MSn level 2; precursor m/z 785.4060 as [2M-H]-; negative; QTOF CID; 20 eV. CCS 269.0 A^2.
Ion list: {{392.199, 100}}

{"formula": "C23H27N3O3", "precursor_ion": "C46H53N6O6-", "fragments": "392.199 C23H26N3O3-"}
